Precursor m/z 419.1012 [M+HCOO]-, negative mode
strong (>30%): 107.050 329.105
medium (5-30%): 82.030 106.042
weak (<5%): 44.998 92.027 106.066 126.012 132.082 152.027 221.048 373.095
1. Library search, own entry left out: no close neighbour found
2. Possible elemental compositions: C19H19ClN2O4 (-0.9 ppm), C18H19FN4S2 (-1.4 ppm), C18H11FN8O (-2.6 ppm), C13H19F4N2O4P (+3.0 ppm); 68 CHNOPSFCl formulas within 5 ppm
3. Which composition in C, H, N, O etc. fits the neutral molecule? C19H19ClN2O4
4. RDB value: 11
5. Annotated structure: Clc1cccc(N2CC(CNC(=O)COc3ccccc3C)OC2=O)c1
6. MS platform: Orbitrap ID-X, MSn scans merged into one pseudo-MS2
7. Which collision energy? NCE 15/20/40/60 merged
